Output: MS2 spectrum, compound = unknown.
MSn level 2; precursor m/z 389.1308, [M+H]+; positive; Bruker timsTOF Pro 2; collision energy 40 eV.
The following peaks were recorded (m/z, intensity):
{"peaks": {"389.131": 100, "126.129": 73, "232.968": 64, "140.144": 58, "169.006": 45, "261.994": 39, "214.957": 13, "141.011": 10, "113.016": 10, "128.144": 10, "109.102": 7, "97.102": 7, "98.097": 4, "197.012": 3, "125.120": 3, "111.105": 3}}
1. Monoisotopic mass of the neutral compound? 388.1224
2. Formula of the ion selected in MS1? C17H26ClN2O4S+
3. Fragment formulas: 232.968 C8H6ClO4S+; 140.144 C9H18N+; 126.129 C8H16N+
4. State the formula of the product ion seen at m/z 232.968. C8H6ClO4S+
5. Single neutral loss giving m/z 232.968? C9H20N2
6. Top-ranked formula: C17H25ClN2O4S
7. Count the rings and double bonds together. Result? 6
8. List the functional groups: carboxylic acid; tertiary amine; sulfonamide; benzene ring; piperidine; aryl chloride
9. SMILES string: c1(C)c(C(=O)O)cc(Cl)cc1S(=O)(=O)NCC1N(C)CCCC1(C)C
